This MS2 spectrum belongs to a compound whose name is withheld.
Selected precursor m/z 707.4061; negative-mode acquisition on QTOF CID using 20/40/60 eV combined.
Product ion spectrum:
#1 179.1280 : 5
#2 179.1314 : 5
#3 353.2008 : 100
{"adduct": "[2M-H]-", "neutral_mass": "354.2056", "precursor_ion": "C40H51N8O4-", "fragments": "179.1314 C9H15N4-", "formula": "C20H26N4O2", "rdbe": "10", "groups": "amide, methoxy, benzene ring, piperidine", "smiles": "CCc1nc(C2CCN(C(=O)C3CC3c3ccc(OC)cc3)CC2)n[nH]1"}
